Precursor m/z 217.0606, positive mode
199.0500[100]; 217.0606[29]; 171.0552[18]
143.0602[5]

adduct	[M+H]+
neutral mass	216.0535
formula	C11H8N2O3
fragments	199.0500 C11H7N2O2+, 171.0552 C10H7N2O+, 143.0602 C9H7N2+
neutral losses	H2O (water) to 199.0500; CH2O2 (formic acid (or H2O + CO)) to 171.0552
smiles	O=C(O)c1ccc(-c2cccnc2)[nH]c1=O
instrument	Orbitrap ID-X
collision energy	NCE 30%
